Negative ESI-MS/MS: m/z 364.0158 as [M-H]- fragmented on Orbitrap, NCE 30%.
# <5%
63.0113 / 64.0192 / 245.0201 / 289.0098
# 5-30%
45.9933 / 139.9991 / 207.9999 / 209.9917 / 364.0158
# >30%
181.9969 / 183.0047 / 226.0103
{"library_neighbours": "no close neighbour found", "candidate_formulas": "C13H14ClFNO6P (-0.1 ppm), C10H10Cl2F5N5 (-0.7 ppm), C8H11F4N5O3S2 (-2.4 ppm), C12H7N5O9 (-3.6 ppm); 71 CHNOPSFCl formulas within 5 ppm", "formula": "C12H7N5O9", "class": "Phenols / Nitrophenols", "groups": "amide, phenol, nitro, benzene ring, furan", "smiles": "O=C(NN=Cc1ccc([N+](=O)[O-])o1)c1cc([N+](=O)[O-])cc([N+](=O)[O-])c1O", "name": "Nifursol"}
